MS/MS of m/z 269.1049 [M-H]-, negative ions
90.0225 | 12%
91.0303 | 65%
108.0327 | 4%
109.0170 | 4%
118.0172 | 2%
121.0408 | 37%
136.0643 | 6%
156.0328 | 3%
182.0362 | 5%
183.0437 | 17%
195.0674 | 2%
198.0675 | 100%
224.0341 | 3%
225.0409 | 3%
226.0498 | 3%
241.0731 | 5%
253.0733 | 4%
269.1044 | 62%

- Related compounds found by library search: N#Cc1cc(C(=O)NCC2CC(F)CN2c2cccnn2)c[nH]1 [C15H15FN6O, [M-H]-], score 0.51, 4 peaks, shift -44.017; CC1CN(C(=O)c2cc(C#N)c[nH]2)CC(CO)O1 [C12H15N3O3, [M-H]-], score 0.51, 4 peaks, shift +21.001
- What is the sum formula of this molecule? C14H14N4O2
- What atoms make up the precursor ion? C14H13N4O2-
- Assign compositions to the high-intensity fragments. 198.0675 C11H8N3O-, 136.0643 C7H8N2O-, 121.0408 C6H5N2O-, 91.0303 C5H3N2-, 90.0225 C5H2N2-
- Structure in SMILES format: CCN(C(=O)c1cc(C#N)c[nH]1)c1ccc(OC)nc1
- Instrument: Bruker timsTOF Pro 2
- Energy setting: 20/40/60 eV combined
- Collision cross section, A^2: 164.9
